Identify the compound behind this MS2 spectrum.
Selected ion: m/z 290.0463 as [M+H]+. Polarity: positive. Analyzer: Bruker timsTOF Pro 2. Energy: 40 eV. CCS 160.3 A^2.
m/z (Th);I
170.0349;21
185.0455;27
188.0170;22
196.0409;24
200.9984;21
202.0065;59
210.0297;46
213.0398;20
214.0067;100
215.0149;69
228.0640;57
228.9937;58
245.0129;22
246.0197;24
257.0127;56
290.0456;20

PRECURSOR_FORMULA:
C12H11F3NO2S+
For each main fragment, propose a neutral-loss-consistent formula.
257.0127 C11H6F3NOS+, 246.0197 C10H7F3NOS+, 228.9937 C10H4F3OS+
What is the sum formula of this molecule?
C12H10F3NO2S
Rings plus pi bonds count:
7
Functional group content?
alcohol, methoxy, benzene ring, trifluoromethyl
Give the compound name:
{3-methoxy-4-[3-(trifluoromethyl)phenyl]-1,2-thiazol-5-yl}methanol
Please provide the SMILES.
COc1nsc(CO)c1-c1cccc(C(F)(F)F)c1
